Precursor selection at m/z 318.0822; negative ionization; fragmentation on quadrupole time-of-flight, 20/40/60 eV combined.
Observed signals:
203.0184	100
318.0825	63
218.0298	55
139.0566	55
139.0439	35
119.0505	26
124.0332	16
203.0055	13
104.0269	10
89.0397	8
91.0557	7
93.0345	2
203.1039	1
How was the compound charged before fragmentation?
[M-H]-
Monoisotopic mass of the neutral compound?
319.0890
Precursor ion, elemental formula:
C13H17FNO5S-
Major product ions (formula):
218.0298 C8H9FNO3S-, 203.0184 C8H8FO3S-, 203.0055 C7H6FNO3S-, 139.0566 C8H8FO-, 124.0332 C7H5FO-, 119.0505 C8H7O-, 104.0269 C7H4O-, 89.0397 C7H5-
Fragment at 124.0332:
C7H5FO-
Seeing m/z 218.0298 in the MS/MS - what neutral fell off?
C5H8O2
Elemental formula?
C13H18FNO5S
double_bond_equivalents:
5
Substructures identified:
carboxylic acid; methoxy; sulfonamide; benzene ring; aryl fluoride
Assigned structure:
COc1ccc(S(=O)(=O)NC(C(=O)O)C(C)C)c(C)c1F
